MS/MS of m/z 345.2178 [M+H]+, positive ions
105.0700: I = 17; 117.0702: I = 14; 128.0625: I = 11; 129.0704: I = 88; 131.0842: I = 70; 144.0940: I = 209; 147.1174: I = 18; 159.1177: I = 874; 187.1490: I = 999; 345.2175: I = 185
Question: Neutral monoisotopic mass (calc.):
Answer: 344.2100
Question: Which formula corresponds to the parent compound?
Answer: C20H28N2O3
Question: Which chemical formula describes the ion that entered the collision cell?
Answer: C20H29N2O3+
Question: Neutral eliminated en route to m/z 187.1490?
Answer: C6H10N2O3
Question: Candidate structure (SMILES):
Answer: CC(C)(C)c1ccc(C2(C(=O)N3CCOC(C(N)=O)C3)CCC2)cc1
Question: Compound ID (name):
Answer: 4-[1-(4-tert-butylphenyl)cyclobutanecarbonyl]morpholine-2-carboxamide
Question: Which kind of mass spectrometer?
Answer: Bruker timsTOF Pro 2
Question: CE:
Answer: 20/40/60 eV combined
Question: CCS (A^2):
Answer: 183.2
